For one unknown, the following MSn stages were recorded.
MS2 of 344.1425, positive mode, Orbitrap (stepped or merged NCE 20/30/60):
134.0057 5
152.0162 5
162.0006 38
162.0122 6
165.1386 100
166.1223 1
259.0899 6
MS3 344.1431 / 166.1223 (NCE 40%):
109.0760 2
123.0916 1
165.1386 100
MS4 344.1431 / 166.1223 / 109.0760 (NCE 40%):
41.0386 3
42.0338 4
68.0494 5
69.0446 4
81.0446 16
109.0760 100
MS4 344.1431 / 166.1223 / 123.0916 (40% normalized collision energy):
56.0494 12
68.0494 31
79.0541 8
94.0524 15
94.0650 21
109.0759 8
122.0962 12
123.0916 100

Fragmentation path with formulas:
C18H22N3O2S+, minus C8H6N2OS gives C10H16NO+
- Adduct: [M+H]+
- Elemental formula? C18H21N3O2S
- Structure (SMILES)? O=C1CCCN1CC1CCCCN1C(=O)c1ccc2scnc2c1
